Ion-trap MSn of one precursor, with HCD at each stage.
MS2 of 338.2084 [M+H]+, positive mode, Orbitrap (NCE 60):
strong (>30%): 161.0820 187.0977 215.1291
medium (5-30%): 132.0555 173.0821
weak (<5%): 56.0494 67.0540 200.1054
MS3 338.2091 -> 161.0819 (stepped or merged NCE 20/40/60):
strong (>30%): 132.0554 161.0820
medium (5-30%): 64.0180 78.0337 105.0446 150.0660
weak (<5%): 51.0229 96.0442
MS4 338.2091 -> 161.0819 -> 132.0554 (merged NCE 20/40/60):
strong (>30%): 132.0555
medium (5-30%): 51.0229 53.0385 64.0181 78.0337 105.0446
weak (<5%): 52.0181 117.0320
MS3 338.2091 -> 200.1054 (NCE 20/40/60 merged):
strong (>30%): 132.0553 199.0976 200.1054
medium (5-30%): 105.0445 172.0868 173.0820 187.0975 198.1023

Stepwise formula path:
C18H24N7+ -(C10H15N3)-> C8H9N4+ -(CH3N)-> C7H6N3+
C18H24N7+ -(C7H12N3)-> C11H12N4+
FORMULA	C18H23N7
SMILES	Cc1cnc(N(C)C2CCCN(c3ncnc4c3ccn4C)C2)nc1
